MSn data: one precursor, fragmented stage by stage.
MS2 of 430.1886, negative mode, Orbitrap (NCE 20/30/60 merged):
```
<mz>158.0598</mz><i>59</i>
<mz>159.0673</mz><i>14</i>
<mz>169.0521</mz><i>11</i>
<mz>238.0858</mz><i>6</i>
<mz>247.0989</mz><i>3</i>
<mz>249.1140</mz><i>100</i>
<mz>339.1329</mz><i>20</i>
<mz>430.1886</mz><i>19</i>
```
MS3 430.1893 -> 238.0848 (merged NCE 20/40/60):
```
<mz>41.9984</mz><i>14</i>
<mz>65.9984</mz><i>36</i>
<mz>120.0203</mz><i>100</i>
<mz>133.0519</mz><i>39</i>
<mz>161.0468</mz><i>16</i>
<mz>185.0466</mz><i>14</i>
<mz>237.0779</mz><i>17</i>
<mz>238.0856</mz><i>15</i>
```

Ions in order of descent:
C24H24N5O3- -(C11H14NO2)-> C13H10N4O-
Question: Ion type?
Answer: [M-H]-
Question: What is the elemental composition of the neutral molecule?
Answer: C24H25N5O3
Question: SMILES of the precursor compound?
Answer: COCCNC(=O)Cc1c(C)n(Cc2ccccc2)c2nc(-c3ccccc3)nn2c1=O
Question: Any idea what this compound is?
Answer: 2-{4-BENZYL-5-METHYL-7-OXO-2-PHENYL-4H,7H-[1,2,4]TRIAZOLO[1,5-A]PYRIMIDIN-6-YL}-N-(2-METHOXYETHYL)ACETAMIDE
